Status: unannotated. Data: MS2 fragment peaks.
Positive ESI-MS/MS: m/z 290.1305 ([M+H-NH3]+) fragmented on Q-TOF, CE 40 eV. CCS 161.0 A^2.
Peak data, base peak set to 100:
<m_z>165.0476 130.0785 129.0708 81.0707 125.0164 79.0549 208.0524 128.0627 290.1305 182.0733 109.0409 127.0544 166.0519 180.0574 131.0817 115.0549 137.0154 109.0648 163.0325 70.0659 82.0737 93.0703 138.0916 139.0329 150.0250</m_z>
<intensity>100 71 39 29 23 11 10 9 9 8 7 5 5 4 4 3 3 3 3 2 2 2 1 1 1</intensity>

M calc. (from [M+H-NH3]+): 290.1305 + 16.0193 = 306.1498 Da
Of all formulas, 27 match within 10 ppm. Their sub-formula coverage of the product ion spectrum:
C16H23N2O2P +0.2 ppm, 97%
C8H19FN10S -0.4 ppm, 98%
C17H23ClN2O -0.4 ppm, 97%
C15H19FN4O2 +1.9 ppm, 99%
C8H16F2N10O +6.9 ppm, 98%
Spectrum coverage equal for C17H23ClN2O and C15H19FN4O2. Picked C17H23ClN2O, -0.4 ppm, RDBE 7.
What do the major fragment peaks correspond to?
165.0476 C10H10Cl+, loss of C7H11NO
130.0785 C10H10+, loss of C7H11ClNO
129.0708 C10H9+, loss of C7H12ClNO
125.0164 C7H6Cl+, loss of C10H15NO; chlorobenzyl
81.0707 C6H9+, loss of C11H12ClNO
Match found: C17H23ClN2O / C1CCC(C(=O)N2CCCC2c2ccccc2Cl)CC1N
